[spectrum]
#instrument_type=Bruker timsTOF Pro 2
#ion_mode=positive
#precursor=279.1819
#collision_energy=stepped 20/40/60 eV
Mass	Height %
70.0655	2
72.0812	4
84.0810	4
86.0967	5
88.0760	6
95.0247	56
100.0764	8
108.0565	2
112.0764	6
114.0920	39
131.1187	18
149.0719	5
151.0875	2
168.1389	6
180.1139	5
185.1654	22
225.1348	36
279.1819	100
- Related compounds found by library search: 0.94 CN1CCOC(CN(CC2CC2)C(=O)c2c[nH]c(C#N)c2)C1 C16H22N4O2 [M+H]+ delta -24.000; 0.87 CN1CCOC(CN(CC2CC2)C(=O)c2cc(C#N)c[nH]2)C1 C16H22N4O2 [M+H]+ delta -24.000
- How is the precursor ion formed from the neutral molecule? [M+H]+
- what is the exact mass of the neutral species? 278.1743
- Which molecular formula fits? C14H22N4O2
- Suggested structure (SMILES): CN1CCOC(CN(CC2CC2)C(=O)c2cn[nH]c2)C1
- Which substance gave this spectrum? N-(cyclopropylmethyl)-N-[(4-methylmorpholin-2-yl)methyl]-1H-pyrazole-4-carboxamide
